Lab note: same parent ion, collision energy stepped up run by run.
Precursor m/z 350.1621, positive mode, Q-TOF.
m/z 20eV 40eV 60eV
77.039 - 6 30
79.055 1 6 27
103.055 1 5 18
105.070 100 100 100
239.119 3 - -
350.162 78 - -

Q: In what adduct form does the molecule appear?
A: [M+H]+
Q: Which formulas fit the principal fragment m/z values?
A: 105.070 C8H9+, 103.055 C8H7+, 79.055 C6H7+, 77.039 C6H5+
Q: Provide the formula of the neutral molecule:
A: C19H19N5O2
Q: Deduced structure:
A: Cc1cccc(Cn2nccc2NC(=O)C(=O)NCc2cccnc2)c1
